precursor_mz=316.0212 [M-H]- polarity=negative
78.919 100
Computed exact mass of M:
317.0276
Determine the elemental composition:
C13H12BrN5
Peaks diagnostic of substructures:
78.919 = bromide
Structure, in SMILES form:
Cn1ncc2c(NCc3cccc(Br)c3)ncnc21
Name:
N-[(3-bromophenyl)methyl]-1-methyl-1H-pyrazolo[3,4-d]pyrimidin-4-amine
MS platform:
Orbitrap ID-X
CE:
45% (normalized)
